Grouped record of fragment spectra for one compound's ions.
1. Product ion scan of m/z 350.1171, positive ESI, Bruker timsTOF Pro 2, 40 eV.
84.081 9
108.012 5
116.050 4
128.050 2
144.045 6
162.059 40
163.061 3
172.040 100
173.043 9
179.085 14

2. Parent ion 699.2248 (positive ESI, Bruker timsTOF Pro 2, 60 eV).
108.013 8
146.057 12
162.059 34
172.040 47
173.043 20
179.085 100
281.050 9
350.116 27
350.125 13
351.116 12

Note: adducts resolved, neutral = 349.1098 from 350.1171 as [M+H]+; 349.1088 from 699.2248 as [2M+H]+.
formula	C16H19N3O4S
fragments	from the [M+H]+ precursor, 172.040 C10H6NO2+, 162.059 C6H12NO2S+, 144.045 C9H6NO+, 108.012 C2H6NO2S+, 84.081 C5H10N+
smiles	CS(=O)(=O)N1CCCC1CNC(=O)c1c[nH]c2ccccc2c1=O
